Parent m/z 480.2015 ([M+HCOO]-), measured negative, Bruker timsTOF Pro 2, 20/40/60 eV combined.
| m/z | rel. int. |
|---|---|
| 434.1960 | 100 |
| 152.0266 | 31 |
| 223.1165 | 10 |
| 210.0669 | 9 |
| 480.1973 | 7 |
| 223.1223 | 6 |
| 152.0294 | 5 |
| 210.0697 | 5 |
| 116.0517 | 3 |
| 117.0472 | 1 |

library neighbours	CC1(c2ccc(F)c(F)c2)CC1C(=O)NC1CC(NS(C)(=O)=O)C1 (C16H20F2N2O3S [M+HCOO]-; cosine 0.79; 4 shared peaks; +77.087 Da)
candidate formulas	C21H29F4NO4 (+0.1 ppm), C21H30ClN5O3 (-1.0 ppm), C20H34ClNO7 (+2.1 ppm), C22H30F5NS (+3.2 ppm), C18H31ClF5N3O (-9.8 ppm); 129 CHNOPSFCl formulas within 10 ppm
formula	C21H30ClN5O3
smiles	O=C(NCC(c1ccc(Cl)cc1)N1CCOCC1)N1CCC(N2CCNC2=O)CC1
